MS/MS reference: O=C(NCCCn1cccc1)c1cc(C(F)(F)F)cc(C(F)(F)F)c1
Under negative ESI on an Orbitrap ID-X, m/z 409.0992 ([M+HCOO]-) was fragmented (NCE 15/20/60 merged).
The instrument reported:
{193.007, 83}; {213.013, 1000}; {257.003, 42}; {363.092, 945}
